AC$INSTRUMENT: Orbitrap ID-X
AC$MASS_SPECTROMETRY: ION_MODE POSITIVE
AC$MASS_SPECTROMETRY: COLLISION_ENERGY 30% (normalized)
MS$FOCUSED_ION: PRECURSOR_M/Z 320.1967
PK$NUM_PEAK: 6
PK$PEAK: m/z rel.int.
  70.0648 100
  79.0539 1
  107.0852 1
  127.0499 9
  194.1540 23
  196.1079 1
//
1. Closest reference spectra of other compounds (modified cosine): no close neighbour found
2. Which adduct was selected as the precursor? [M+H]+
3. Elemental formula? C17H25N3O3
4. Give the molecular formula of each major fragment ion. 194.1540 C12H20NO+, 127.0499 C5H7N2O2+, 70.0648 C4H8N+
5. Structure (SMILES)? COc1nccnc1OC1CCN(C(=O)CCC2CCCC2)C1
